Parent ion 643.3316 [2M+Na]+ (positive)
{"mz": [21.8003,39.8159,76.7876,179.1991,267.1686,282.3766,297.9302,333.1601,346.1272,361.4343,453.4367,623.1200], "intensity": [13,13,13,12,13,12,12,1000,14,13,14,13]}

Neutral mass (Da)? 310.1715
What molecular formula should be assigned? C16H26N2O2S
MS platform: Bruker timsTOF Pro 2
Which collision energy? 40 eV
Collision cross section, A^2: 284.7
